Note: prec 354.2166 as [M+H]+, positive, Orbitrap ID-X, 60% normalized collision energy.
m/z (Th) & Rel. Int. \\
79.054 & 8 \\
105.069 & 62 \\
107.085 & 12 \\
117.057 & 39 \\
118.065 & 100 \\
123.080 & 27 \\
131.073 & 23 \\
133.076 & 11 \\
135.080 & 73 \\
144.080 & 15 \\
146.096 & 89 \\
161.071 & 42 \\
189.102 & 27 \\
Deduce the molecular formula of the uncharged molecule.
C21H27N3O2
DBE:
10
Top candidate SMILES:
C1CCC1(CNC(=O)N(C)Cc1cc(C)ccc1OC)c1ccccn1
